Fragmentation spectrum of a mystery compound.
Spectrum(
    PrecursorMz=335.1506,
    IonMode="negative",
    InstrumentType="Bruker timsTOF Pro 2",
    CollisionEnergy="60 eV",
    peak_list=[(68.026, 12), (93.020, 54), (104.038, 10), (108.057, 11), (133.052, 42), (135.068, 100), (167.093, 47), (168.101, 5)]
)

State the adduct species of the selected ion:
[M-H]-
Suggest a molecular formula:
C19H20N4O2
Which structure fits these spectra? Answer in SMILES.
COC1CC(c2ncn[nH]2)N(C(=O)Cc2ccc3ccccc3c2)C1
